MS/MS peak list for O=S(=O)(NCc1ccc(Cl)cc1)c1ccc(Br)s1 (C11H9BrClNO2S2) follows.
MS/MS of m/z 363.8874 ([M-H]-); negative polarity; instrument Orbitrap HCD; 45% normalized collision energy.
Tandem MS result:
80.9797/100|64.9696/22 HO2S-|78.9182/19|283.9604/9 C11H7ClNO2S2-|94.9828/8|140.0271/5 C7H7ClN-
